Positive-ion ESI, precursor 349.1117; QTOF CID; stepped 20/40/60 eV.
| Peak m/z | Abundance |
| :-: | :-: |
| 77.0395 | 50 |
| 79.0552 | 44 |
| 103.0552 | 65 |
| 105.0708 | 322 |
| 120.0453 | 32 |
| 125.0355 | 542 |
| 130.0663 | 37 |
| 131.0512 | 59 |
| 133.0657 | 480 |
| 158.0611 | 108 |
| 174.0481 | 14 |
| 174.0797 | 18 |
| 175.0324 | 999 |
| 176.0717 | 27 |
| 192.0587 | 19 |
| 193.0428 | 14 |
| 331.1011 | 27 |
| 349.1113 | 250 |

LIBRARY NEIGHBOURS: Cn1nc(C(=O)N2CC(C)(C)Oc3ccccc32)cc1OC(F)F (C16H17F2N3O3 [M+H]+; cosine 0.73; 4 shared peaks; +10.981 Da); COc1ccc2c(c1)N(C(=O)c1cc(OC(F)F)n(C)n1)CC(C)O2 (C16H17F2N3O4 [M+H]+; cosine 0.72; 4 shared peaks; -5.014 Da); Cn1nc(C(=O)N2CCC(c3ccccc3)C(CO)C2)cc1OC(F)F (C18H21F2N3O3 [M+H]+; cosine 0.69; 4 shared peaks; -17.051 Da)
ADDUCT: [M+H]+
NEUTRAL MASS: 348.1034
CANDIDATE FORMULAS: C19H16N4OS (-0.2 ppm), C12H26Cl2N2O3S (+0.9 ppm), C14H19F2N2O4P (-1.8 ppm), C16H14F2N4O3 (+2.9 ppm), C8H22Cl2N8OS (+8.6 ppm); 95 CHNOPSFCl formulas within 10 ppm
FORMULA: C16H14F2N4O3
SMILES: Cn1nc(-c2nc(C3CCOc4ccccc43)no2)cc1OC(F)F
